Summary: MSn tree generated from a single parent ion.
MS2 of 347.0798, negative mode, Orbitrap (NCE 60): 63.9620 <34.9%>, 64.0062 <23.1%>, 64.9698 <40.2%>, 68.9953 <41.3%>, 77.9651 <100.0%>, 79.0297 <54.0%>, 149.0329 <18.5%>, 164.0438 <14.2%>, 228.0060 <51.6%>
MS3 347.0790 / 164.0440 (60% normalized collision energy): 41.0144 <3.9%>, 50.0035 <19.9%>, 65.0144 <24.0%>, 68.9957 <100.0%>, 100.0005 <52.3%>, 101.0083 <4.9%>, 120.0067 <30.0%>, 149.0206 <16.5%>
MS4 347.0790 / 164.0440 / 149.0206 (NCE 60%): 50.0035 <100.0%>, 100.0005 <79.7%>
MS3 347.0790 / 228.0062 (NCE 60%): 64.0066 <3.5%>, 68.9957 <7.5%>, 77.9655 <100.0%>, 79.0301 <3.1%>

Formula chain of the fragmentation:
C13H14F3N4O2S-, minus C8H9N gives C5H5F3N3O2S-
1. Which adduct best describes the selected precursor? [M-H]-
2. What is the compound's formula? C13H15F3N4O2S
3. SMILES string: S(=O)(=O)(NCCCc1ccccn1)c1cc(C(F)(F)F)nn1C
